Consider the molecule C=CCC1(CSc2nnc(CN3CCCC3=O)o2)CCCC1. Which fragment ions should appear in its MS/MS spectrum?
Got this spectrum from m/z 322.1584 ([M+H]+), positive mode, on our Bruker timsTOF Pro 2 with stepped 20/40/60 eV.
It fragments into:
major [30-100%] | 200.0493,98.0605,81.0704,126.0553,322.1586
moderate [5-30%] | 79.0547,123.1172,70.0657,166.0617,67.0549
minor [0-5%] | 123.0557,77.0390,155.0893,69.0342,95.0858
Ion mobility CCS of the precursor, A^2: 182.3
